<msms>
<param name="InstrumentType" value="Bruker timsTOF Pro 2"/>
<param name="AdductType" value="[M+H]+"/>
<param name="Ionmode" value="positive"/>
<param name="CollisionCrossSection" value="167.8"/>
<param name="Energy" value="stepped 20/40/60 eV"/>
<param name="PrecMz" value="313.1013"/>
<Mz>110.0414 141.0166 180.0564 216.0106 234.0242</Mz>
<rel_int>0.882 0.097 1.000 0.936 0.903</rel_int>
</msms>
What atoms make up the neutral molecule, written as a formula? C14H17FN2O3S
Which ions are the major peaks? 216.0106 C11H6NO2S+; 110.0414 C6H5FN+
SMILES: C#CC(C)(CC)NS(=O)(=O)c1ccc(F)c(NC(C)=O)c1
Chemical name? N-{2-fluoro-5-[(3-methylpent-1-yn-3-yl)sulfamoyl]phenyl}acetamide
